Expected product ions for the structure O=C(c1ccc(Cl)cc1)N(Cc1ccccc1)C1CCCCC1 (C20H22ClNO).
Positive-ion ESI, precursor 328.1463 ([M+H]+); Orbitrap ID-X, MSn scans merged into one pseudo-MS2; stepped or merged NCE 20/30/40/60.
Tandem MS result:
idx;mz;Abundance;assignment
1;51.0230;42;
2;55.0541;78;C4H7+
3;63.0229;43;
4;65.0386;389;
5;74.0151;25;C6H2+
6;75.0229;145;C6H3+
7;83.0854;30;C6H11+
8;91.0542;1000;C7H7+
9;129.0102;88;
10;138.0106;24;C7H5ClN+
11;138.9945;211;C7H4ClO+
12;139.0058;85;
13;246.0685;335;C14H13ClNO+
14;328.1468;197;C20H23ClNO+
